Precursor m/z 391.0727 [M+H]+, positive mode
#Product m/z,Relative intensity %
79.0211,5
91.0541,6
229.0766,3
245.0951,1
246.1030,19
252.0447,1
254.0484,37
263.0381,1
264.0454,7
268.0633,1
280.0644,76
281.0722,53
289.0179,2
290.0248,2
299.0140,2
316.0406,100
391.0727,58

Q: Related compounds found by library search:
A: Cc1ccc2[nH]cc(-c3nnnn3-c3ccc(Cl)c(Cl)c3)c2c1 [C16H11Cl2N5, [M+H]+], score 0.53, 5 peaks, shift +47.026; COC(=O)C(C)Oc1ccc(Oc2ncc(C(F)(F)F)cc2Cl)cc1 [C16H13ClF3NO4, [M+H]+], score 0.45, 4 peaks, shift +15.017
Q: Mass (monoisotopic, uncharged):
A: 390.0650
Q: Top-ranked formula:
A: C18H16Cl2N4O2
Q: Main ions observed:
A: 316.0406 C16H12Cl2N3+; 280.0644 C16H11ClN3+; 264.0454 C16H9ClN2+; 254.0484 C14H9ClN3+; 246.1030 C16H12N3+
Q: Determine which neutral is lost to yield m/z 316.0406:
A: C2H5NO2
Q: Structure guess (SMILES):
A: N1(C(=O)CO)CCc2[nH]c3c(Cl)c(Cl)cc(-c4ccc(N)nc4)c3c2C1
Q: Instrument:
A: Orbitrap ID-X
Q: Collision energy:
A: NCE 20/60 merged
